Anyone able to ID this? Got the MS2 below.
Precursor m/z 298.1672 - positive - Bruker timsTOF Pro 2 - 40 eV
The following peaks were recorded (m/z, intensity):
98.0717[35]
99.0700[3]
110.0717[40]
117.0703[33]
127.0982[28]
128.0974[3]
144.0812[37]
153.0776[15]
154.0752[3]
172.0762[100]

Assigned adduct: [M+H]+. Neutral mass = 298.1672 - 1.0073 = 297.1599 Da.
There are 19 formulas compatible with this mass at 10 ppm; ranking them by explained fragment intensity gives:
C16H19N5O +3.2 ppm, 97%
C8H21ClFN9 +2.3 ppm, 79%
C13H20FN5O2 -0.6 ppm, 63%
C13H23N5OS -8.1 ppm, 63%
C14H24N3O2P -2.3 ppm, 49%
The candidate C16H19N5O wins on explained fragment intensity; error +3.2 ppm, RDBE 10.
Explained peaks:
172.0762 C11H10NO+, loss of C5H10N4
144.0812 C10H10N+, loss of C6H10N4O
127.0982 C5H11N4+, loss of C11H9NO
110.0717 C5H8N3+, loss of C11H12N2O
98.0717 C4H8N3+, loss of C12H12N2O
Formula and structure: C16H19N5O; Cc1ccc2[nH]c(C(=O)NCc3nnc(C)n3C)cc2c1C
